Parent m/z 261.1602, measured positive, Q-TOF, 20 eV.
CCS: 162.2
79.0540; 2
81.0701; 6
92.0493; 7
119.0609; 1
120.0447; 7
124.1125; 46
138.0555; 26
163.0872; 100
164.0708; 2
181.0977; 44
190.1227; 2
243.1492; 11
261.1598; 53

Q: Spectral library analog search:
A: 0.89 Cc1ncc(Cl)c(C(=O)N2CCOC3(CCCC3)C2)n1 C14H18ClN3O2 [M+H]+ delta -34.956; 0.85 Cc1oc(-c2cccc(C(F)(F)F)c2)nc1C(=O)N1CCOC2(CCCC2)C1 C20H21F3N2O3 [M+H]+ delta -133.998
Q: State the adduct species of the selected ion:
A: [M+H]+
Q: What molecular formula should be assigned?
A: C15H20N2O2
Q: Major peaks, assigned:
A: 243.1492 C15H19N2O+; 181.0977 C9H13N2O2+; 163.0872 C9H11N2O+; 138.0555 C7H8NO2+; 124.1125 C8H14N+
Q: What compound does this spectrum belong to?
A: 9-(6-methylpyridine-2-carbonyl)-6-oxa-9-azaspiro[4.5]decane
Q: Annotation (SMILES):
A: Cc1cccc(C(=O)N2CCOC3(CCCC3)C2)n1
